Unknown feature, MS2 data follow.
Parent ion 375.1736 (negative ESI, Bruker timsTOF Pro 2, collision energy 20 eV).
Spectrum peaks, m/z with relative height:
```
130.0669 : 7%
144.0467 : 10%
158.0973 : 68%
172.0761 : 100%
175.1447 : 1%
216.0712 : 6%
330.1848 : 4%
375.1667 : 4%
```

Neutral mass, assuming [M-H]-: 375.1736 + 1.0073 = 376.1809 Da.
80 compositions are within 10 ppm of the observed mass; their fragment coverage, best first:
C20H25FN2O4 +2.8 ppm, 98%
C20H28N2O3S -3.2 ppm, 98%
C18H22F2N6O -3.8 ppm, 98%
C23H24N2O3 +5.8 ppm, 98%
C14H29N6O2PS -0.4 ppm, 97%
Tied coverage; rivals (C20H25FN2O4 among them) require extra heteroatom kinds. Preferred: C23H24N2O3, +5.8 ppm, RDBE 13.
Explaining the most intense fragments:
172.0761 C11H10NO-, loss of C12H13NO2
158.0973 C11H12N-, loss of C12H11NO3
144.0467 C9H6NO-, loss of C14H17NO2
130.0669 C9H8N-, loss of C14H15NO3
The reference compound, O=C(C1CCCN1C(=O)c1ccccc1O)N1CC2(CCC2)c2ccccc21, has the formula C23H24N2O3.
